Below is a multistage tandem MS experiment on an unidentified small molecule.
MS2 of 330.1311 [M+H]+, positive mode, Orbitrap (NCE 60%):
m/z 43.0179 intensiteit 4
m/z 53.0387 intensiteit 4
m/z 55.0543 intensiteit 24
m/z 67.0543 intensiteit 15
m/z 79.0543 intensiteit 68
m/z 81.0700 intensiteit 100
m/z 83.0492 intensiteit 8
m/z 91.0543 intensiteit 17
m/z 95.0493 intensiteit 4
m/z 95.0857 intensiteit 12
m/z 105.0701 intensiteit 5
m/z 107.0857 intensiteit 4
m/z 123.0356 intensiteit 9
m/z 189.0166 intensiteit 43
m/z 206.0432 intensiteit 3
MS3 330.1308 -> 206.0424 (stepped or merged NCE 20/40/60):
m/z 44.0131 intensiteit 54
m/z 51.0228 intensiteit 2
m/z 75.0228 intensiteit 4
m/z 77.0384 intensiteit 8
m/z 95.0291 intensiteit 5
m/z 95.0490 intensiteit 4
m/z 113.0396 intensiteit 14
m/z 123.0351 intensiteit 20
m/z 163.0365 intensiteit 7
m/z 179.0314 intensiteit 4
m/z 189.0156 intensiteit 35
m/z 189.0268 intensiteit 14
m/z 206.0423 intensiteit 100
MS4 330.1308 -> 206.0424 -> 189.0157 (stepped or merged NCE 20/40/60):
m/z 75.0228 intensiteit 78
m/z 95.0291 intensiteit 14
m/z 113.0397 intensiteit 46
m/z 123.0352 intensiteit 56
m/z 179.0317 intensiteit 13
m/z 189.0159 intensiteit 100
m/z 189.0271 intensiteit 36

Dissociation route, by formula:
C16H19F3NO3+ -(C8H12O)-> C8H7F3NO2+ -(H3N)-> C8H4F3O2+
1. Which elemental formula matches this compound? C16H18F3NO3
2. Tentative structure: O=C(NC1CCC12CCOCC2)c1cccc(OC(F)(F)F)c1
